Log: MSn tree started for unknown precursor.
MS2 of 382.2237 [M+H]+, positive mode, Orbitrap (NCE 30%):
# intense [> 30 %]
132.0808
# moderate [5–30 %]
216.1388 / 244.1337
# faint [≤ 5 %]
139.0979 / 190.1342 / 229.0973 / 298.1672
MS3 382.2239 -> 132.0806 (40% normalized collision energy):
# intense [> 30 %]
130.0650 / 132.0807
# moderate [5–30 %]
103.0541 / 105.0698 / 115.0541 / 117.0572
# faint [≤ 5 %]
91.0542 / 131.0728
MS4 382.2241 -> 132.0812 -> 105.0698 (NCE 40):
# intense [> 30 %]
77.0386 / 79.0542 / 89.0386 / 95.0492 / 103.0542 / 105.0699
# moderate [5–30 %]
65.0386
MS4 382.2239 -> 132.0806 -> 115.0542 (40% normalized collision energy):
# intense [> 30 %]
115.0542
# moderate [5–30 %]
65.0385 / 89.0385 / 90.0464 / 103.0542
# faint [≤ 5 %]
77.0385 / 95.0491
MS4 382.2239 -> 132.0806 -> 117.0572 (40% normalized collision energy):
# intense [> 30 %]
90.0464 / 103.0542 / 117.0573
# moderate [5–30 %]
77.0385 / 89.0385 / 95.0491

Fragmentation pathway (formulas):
C21H28N5O2+ -(C12H18N4O2)-> C9H10N+ -(CHN)-> C8H9+
C21H28N5O2+ -(C12H18N4O2)-> C9H10N+ -(H3N)-> C9H7+
C21H28N5O2+ -(C12H18N4O2)-> C9H10N+ -(CH3)-> C8H7N+
Formula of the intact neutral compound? C21H27N5O2
Inferred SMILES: Cc1nnc2n1CCN(C(=O)C1Cc3ccccc3CN1C(=O)CC(C)C)C2
